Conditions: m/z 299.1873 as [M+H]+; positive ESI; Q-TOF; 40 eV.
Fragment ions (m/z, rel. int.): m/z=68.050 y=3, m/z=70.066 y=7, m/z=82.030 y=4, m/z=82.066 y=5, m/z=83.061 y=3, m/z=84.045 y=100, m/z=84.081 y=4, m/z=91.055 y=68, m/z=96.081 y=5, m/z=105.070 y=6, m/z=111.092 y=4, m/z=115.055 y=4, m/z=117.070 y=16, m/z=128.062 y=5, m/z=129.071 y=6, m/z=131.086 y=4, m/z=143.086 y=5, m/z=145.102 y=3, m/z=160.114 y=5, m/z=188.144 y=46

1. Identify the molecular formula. C17H22N4O
2. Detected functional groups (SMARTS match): amide, benzene ring, piperidine
3. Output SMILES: Cn1cc(C(=O)N2CCC(CCc3ccccc3)CC2)nn1
4. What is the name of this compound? 1-(1-methyl-1H-1,2,3-triazole-4-carbonyl)-4-(2-phenylethyl)piperidine
